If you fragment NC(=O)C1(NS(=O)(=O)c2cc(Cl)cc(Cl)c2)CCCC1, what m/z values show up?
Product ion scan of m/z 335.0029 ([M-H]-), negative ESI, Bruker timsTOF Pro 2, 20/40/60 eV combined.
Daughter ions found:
144.9618 <5> C6H3Cl2-, 159.9728 <55>, 223.9344 <31> C6H4Cl2NO2S-, 271.0411 <100>, 335.0030 <85> C12H13Cl2N2O3S-
CCS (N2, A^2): 168.9
